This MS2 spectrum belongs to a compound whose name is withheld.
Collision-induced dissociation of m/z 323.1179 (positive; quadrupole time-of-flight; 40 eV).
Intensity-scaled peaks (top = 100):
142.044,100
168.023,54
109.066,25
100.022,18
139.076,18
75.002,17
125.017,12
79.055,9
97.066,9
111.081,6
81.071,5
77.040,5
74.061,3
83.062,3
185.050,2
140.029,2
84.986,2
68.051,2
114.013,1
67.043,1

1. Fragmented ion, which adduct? [M+H]+
2. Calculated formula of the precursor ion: C14H19N4O3S+
3. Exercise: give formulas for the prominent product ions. 168.023 C6H6N3OS+, 142.044 C5H8N3S+, 139.076 C8H11O2+, 125.017 C5H5N2S+, 111.081 C7H11O+, 109.066 C7H9O+, 97.066 C6H9O+, 79.055 C6H7+
4. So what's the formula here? C14H18N4O3S
5. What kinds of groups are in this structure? methoxy; urea; furan
6. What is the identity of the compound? 3-(5-cyclopropyl-1,3,4-thiadiazol-2-yl)-1-[2-methoxy-1-(5-methylfuran-2-yl)ethyl]urea
7. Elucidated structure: COCC(NC(=O)Nc1nnc(C2CC2)s1)c1ccc(C)o1
